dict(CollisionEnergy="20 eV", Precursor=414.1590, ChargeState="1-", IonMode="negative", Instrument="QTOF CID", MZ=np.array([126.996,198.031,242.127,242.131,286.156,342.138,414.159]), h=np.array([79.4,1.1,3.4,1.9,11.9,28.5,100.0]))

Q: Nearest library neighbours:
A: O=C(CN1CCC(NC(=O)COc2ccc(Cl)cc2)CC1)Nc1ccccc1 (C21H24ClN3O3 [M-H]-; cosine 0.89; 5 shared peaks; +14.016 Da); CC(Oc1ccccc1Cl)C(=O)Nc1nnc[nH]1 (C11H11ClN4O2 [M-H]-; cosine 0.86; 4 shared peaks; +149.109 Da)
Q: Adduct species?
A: [M-H]-
Q: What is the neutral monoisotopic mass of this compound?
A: 415.1663
Q: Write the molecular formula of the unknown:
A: C22H26ClN3O3
Q: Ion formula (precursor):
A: C22H25ClN3O3-
Q: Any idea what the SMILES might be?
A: c1ccc(NC(=O)CN2CCC(NC(=O)C(C)Oc3ccccc3Cl)CC2)cc1
